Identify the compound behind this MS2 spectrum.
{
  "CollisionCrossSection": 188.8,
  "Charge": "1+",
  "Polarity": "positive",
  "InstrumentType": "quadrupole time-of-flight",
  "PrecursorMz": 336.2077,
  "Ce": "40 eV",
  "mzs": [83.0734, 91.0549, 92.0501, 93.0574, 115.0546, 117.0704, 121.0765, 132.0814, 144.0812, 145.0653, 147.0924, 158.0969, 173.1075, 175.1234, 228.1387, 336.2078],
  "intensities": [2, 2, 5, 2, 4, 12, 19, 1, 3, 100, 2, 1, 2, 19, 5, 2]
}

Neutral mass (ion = [M+H]+): 336.2077 - 1.0073 = 335.2004 Da.
Note: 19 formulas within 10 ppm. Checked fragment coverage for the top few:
C18H26FN3O2 -1.4 ppm, 100%
C21H25N3O +2.0 ppm, 100%
C18H29N3OS -8.1 ppm, 100%
Candidate C21H25N3O preferred (+2.0 ppm, RDBE 11); candidates such as C18H26FN3O2 achieve the same coverage only with more heteroatom kinds.
Top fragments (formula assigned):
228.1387 C15H18NO+, loss of C6H8N2
175.1234 C11H15N2+, loss of C10H11NO
145.0653 C10H9O+, loss of C11H17N3
121.0765 C7H9N2+, loss of C14H17NO
117.0704 C9H9+, loss of C12H17N3O
115.0546 C9H7+, loss of C12H19N3O
92.0501 C6H6N+, loss of C15H20N2O
Q: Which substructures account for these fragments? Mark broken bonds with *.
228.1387 *CCC(CC*)NC(=O)c1ccc2c(c1)CCC2
175.1234 *C1CCN(Cc2ccccn2)CC1
145.0653 *C(=O)c1ccc2c(c1)CCC2
117.0704 *c1ccc2c(c1)CCC2
Thus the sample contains N-{1-[(pyridin-2-yl)methyl]piperidin-4-yl}-2,3-dihydro-1H-indene-5-carboxamide (C21H25N3O), drawn as c1cc2c(cc1C(=O)NC1CCN(Cc3ccccn3)CC1)CCC2.
